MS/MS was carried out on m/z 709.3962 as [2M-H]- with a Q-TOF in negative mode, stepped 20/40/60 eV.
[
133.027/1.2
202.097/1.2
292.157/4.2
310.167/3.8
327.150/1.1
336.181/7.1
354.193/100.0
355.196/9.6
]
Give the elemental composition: C19H25N5O2
Give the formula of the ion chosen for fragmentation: C38H49N10O4-
Major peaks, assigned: 354.193 C19H24N5O2-; 336.181 C19H22N5O-; 310.167 C17H20N5O-; 292.157 C17H18N5-
Canonical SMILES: n1[nH]c2c(c1C(=O)N1CCc3nc(C(C)C)ncc3C1)CC(C)OC2C
